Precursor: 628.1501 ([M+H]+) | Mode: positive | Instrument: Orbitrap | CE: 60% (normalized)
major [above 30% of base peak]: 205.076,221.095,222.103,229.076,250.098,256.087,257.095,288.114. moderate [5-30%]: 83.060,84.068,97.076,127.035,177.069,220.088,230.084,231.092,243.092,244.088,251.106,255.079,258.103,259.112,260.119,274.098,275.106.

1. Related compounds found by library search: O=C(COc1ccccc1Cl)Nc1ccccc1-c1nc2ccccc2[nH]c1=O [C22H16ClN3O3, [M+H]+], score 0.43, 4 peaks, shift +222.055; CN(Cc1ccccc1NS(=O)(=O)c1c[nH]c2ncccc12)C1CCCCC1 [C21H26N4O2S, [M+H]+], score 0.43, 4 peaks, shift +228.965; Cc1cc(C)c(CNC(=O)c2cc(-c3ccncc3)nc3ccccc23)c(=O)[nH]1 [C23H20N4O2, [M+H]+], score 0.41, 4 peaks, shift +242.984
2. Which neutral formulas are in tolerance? C28H27Cl2F4N5O3 (+0.2 ppm), C29H27F2N5O5S2 (+1.0 ppm), C26H29NO17 (-1.2 ppm), C20H35FNO16PS (+4.8 ppm); 486 CHNOPSFCl formulas within 5 ppm
3. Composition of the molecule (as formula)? C29H27F2N5O5S2
4. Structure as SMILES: COc1ncc(-c2ccc3nccc(C#CCN4CCN(S(C)(=O)=O)CC4)c3c2)cc1NS(=O)(=O)c1ccc(F)cc1F
